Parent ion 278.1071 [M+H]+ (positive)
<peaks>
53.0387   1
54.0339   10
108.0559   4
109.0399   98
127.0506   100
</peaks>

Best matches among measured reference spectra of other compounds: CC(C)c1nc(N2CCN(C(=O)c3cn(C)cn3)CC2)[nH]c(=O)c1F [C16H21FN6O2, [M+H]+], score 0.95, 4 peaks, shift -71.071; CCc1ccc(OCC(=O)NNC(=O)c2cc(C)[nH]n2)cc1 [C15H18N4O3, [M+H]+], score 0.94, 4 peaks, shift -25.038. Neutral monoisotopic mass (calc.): 277.0997. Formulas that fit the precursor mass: C6H14F3N5O4 (+0.1 ppm), C12H15N5OS (+0.3 ppm), C9H13F2N5O3 (+4.3 ppm); 12 CHNOPSFCl formulas within 5 ppm. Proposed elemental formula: C12H15N5OS. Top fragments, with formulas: 109.0399 C5H5N2O+; 108.0559 C5H6N3+; 54.0339 C3H4N+. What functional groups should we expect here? amide, piperazine, pyrazole, thiazole. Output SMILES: Cn1ccc(C(=O)N2CCN(c3nccs3)CC2)n1. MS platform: Orbitrap ID-X. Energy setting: NCE 60.
